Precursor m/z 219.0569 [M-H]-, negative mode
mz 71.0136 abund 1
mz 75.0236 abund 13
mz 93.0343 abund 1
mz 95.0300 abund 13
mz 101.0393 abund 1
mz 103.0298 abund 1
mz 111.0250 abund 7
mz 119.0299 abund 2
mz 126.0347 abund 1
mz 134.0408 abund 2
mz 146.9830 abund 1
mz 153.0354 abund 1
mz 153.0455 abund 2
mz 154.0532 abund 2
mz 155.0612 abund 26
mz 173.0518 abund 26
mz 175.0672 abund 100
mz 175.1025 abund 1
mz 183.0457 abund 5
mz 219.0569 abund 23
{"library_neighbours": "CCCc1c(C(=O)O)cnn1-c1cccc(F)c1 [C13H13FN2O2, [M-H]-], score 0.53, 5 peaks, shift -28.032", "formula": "C11H9FN2O2", "fragments": "175.0672 C10H8FN2-; 173.0518 C10H6FN2-; 155.0612 C10H7N2-; 111.0250 C6H4FO-; 95.0300 C6H4F-; 75.0236 C6H3-", "rdbe": "8", "smiles": "Cn1cncc1-c1cc(F)ccc1C(=O)O", "instrument": "Orbitrap ID-X", "collision_energy": "merged NCE 15/20/60"}
